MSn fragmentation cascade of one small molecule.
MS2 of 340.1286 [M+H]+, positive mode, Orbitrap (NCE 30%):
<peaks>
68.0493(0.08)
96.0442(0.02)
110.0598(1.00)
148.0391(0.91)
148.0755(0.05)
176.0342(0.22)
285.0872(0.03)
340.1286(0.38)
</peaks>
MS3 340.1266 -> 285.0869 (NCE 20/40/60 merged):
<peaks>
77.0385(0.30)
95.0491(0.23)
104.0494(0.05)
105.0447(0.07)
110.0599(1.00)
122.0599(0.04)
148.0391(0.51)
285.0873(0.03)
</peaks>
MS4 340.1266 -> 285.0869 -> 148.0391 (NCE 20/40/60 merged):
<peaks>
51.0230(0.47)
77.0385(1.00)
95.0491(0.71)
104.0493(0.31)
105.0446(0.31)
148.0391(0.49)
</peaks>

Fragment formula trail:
C18H18N3O4+ -(C3H5N)-> C15H13N2O4+ -(C7H7NO2)-> C8H6NO2+
- Best-fit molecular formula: C18H17N3O4
- Structure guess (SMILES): Cc1cc(OC2CN(C(=O)Cn3c(=O)oc4ccccc43)C2)ccn1
